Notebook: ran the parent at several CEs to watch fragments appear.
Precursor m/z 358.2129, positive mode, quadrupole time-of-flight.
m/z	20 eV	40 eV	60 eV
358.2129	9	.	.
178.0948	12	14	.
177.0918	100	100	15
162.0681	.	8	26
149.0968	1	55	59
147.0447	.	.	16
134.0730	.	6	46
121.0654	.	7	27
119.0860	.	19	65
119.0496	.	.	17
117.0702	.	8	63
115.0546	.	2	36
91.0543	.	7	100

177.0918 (C11H13O2+) rules the low-energy spectrum, and 91.0543 (C7H7+) rules the high-energy one.
- Adduct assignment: [M+H]+
- What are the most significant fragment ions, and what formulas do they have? 177.0918 C11H13O2+, 162.0681 C8H8N3O+, 149.0968 C10H13O+, 147.0447 C9H7O2+, 134.0730 C7H8N3+, 121.0654 C8H9O+, 119.0860 C9H11+, 119.0496 C8H7O+
- Molecular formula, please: C20H27N3O3
- What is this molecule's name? (2R,3S)-N-[(5-methoxy-2-methyl-2,3-dihydro-1-benzofuran-7-yl)methyl]-2-(1-methyl-1H-pyrazol-4-yl)oxan-3-amine
- Candidate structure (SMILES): COc1cc(CNC2CCCOC2c2cnn(C)c2)c2c(c1)CC(C)O2
